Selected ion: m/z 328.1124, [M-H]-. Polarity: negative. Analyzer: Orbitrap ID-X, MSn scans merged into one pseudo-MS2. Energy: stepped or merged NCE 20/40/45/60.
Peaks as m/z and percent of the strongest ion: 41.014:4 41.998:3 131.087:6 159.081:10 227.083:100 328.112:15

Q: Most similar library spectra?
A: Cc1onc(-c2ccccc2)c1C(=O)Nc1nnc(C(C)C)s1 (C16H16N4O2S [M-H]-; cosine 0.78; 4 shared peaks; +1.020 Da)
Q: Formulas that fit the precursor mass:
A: C17H19N3O2S (-0.4 ppm), C8H21FN7O2PS (-0.7 ppm), C15H21FNO4P (+1.4 ppm), C14H23ClF3NS (+1.5 ppm); 26 CHNOPSFCl formulas within 5 ppm
Q: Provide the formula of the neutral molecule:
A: C17H19N3O2S
Q: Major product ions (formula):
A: 159.081 C11H11O-, 131.087 C10H11-, 41.998 CNO-
Q: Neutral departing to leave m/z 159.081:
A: C6H7N3OS
Q: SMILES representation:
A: CCCc1nnc(NC(=O)c2oc3cc(C)c(C)cc3c2C)s1
Q: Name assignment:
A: 3,5,6-trimethyl-N-(5-propyl-1,3,4-thiadiazol-2-yl)-1-benzofuran-2-carboxamide
